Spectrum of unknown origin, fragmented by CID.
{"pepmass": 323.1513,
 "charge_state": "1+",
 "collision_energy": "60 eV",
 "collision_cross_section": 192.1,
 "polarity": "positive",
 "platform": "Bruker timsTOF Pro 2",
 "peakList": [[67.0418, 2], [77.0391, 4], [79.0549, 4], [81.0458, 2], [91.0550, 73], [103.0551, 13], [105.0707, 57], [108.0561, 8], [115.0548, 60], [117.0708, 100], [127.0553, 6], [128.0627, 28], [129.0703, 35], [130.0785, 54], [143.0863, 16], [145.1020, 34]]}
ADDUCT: [M+H]+
NEUTRAL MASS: 322.1430
DIAGNOSTIC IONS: 91.0550 = benzyl/tropylium; 77.0391 = phenyl
FORMULA: C18H18N4O2
RDBE: 12
GROUPS: amide; benzene ring
SMILES: NC(=O)c1c[nH]c(-c2noc(C3CCc4ccccc4CC3)n2)c1
NAME: 5-(5-{6,7,8,9-tetrahydro-5H-benzo[7]annulen-7-yl}-1,2,4-oxadiazol-3-yl)-1H-pyrrole-3-carboxamide
